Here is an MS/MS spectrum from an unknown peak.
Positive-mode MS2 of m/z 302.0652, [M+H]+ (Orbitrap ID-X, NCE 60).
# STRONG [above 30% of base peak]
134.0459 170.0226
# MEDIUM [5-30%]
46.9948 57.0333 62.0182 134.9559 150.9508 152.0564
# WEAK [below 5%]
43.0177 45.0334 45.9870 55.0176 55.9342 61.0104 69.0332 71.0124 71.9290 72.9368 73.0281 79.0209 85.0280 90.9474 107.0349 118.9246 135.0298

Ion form [M+H]+; neutral M computed as 302.0652 - 1.0073 = 301.0579.
Taking C10H12ClN5O4 from the 22 candidates at 5 ppm (+0.5 ppm error, RDBE 7).
Sub-formulas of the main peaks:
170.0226 C5H5ClN5+, loss of an anhydropentose (C5H8O4)
134.0459 C5H4N5+, loss of C5H9ClO4
85.0280 C4H5O2+, loss of C6H8ClN5O2
57.0333 C3H5O+, loss of C7H8ClN5O3
55.0176 C3H3O+, loss of C7H10ClN5O3
NPClassifier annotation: Carbohydrates / Nucleosides
Natural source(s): Ophiocordyceps sinensis
It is 2-Chloroadenosine, C10H12ClN5O4; SMILES string Nc1nc(Cl)nc2c1ncn2C1OC(CO)C(O)C1O.
